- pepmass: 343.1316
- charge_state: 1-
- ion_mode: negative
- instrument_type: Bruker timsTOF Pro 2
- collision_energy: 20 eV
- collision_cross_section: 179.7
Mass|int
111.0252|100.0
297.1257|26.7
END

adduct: [M+HCOO]-
neutral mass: 298.1329
formula: C14H19FN2O4
groups: alcohol; urea; benzene ring; morpholine; aryl fluoride
smiles: O=C(NCCOc1cccc(F)c1)N1CCOC(CO)C1
